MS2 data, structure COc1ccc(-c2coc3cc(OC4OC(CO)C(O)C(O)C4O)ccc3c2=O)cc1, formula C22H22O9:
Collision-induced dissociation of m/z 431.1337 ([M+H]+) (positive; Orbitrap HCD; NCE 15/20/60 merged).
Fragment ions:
107.0492; 0.03 <C7H7O+>
118.0414; 0.04 <C8H6O+>
154.0261; 0.02
213.0914; 0.10
226.0628; 0.04 <C14H10O3+>
237.0551; 0.07 <C15H9O3+>
253.0498; 0.04 <C15H9O4+>
254.0575; 0.10 <C15H10O4+>
269.0809; 1.00 <C16H13O4+>
